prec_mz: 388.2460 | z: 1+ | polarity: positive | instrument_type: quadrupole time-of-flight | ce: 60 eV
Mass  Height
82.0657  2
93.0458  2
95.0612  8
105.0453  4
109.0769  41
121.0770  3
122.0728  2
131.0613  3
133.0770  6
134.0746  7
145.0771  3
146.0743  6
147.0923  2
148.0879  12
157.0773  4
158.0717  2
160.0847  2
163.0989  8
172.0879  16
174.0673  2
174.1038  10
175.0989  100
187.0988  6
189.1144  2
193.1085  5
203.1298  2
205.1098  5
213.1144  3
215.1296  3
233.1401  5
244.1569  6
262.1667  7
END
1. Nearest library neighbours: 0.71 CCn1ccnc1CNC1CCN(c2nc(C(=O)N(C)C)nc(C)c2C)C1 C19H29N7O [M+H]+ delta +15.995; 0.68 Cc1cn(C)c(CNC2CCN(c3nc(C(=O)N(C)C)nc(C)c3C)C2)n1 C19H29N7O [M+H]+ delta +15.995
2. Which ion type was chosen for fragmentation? [M+H]+
3. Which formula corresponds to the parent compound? C19H29N7O2
4. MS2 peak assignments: 262.1667 C13H20N5O+; 175.0989 C9H11N4+; 174.1038 C10H12N3+; 172.0879 C10H10N3+; 163.0989 C8H11N4+; 148.0879 C8H10N3+; 109.0769 C6H9N2+; 95.0612 C5H7N2+
5. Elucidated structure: CNC(=O)c1nc(C)c(C)c(N2CCC(NCc3c(C)cnn3COC)C2)n1
